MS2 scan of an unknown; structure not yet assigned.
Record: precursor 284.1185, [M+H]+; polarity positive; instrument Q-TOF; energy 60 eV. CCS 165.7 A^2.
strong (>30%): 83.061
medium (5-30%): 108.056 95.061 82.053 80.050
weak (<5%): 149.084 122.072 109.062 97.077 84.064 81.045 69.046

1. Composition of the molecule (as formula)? C11H17N5O2S
2. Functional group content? aniline nitrogen; sulfonamide; imidazole; pyrazole
3. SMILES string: CC(C)c1nn(C)cc1NS(=O)(=O)c1cn(C)cn1
4. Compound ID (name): 1-methyl-N-[1-methyl-3-(propan-2-yl)-1H-pyrazol-4-yl]-1H-imidazole-4-sulfonamide
